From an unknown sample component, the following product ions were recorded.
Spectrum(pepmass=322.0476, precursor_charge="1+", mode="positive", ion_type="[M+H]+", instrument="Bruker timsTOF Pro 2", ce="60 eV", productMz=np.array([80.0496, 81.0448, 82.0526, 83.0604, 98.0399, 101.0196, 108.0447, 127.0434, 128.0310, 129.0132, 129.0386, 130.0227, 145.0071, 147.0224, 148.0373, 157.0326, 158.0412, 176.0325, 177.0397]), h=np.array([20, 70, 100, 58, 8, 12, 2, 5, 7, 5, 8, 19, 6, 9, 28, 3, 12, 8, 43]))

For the [M+H]+ case the neutral comes to 322.0476 - 1.0073 = 321.0403 Da.
Formula: C11H10F3N3O3S, +2.6 ppm, RDBE 7 (one of 81 candidates at 10 ppm).
Diagnostic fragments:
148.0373 C6H5F3N+, loss of C5H6N2O3S
83.0604 C4H7N2+, loss of C7H4F3NO3S
82.0526 C4H6N2+, loss of C7H5F3NO3S
81.0448 C4H5N2+, loss of C7H6F3NO3S
80.0496 C5H6N+, loss of C6H5F3N2O3S
Fragment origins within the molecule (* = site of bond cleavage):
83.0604 *c1cn[nH]c1C
82.0526 *c1cn[nH]c1C
81.0448 *c1cn[nH]c1C
Matched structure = N-[2-hydroxy-5-(trifluoromethyl)phenyl]-5-methyl-1H-pyrazole-4-sulfonamide, C11H10F3N3O3S, Cc1[nH]ncc1S(=O)(=O)Nc1cc(C(F)(F)F)ccc1O
